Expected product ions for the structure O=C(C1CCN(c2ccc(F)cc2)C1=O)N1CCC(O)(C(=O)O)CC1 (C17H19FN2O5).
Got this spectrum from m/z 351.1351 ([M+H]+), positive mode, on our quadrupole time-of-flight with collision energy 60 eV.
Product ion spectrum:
{"mz": [82.0655, 83.0491, 95.0295, 99.0442, 103.0549, 109.0451, 110.0406, 110.0603, 122.0405, 130.0659, 135.0479, 136.0554, 148.0561, 150.0716, 178.0665, 206.0618],
 "height": [291, 143, 415, 146, 59, 132, 61, 299, 999, 107, 282, 164, 80, 365, 408, 203],
 "assignment": ["C5H8N+", "C5H7O+", "C6H4F+", "C5H7O2+", "", "C7H6F+", "C6H5FN+", "C6H8NO+", "C7H5FN+", "", "C8H6FN+", "C8H7FN+", "C9H7FN+", "C9H9FN+", "C10H9FNO+", "C11H9FNO2+"]}
